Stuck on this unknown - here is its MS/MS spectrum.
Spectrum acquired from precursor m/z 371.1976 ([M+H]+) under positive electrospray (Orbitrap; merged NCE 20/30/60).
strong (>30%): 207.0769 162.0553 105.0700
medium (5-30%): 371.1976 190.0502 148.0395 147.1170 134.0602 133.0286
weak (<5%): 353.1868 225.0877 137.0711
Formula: C21H26N2O4
Smiles: Cc1ccccc1CC(C)(C)NCC(O)c1ccc(O)c2c1OCC(=O)N2
